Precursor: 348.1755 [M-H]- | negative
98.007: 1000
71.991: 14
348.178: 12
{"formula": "C18H27N3O2S", "fragments": "98.007 C4H4NS-", "smiles": "Cc1nscc1C(=O)NC1CCCCN(C(=O)C2(C(C)C)CC2)C1", "instrument": "Bruker timsTOF Pro 2", "collision_energy": "40 eV", "ccs": "186.2"}
